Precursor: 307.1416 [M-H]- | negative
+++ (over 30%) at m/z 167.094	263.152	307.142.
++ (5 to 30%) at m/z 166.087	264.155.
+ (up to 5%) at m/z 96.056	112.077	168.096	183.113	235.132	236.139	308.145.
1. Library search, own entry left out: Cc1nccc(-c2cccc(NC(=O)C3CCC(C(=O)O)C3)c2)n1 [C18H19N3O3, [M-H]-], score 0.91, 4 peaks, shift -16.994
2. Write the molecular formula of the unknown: C14H20N4O4
3. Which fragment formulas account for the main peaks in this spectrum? 263.152 C13H19N4O2-, 183.113 C9H15N2O2-, 167.094 C7H11N4O-, 166.087 C9H12NO2-
4. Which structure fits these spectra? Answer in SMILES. CC(NC(=O)C1CCCC1)C(=O)Nc1cnn(CC(=O)O)c1
5. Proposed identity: 2-{4-[2-(cyclopentylformamido)propanamido]-1H-pyrazol-1-yl}acetic acid
6. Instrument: Bruker timsTOF Pro 2
7. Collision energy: 20 eV
8. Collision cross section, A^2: 169.6
